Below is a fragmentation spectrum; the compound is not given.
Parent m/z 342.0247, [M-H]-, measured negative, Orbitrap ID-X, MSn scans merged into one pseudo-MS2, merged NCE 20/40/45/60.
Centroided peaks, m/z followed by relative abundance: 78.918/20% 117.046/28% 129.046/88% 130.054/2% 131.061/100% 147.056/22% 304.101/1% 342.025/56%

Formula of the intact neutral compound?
C16H14BrN3O
Propose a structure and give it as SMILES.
O=C(Cc1c[nH]c2ncccc12)NCc1cccc(Br)c1
Identified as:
N-[(3-BROMOPHENYL)METHYL]-2-{1H-PYRROLO[2,3-B]PYRIDIN-3-YL}ACETAMIDE
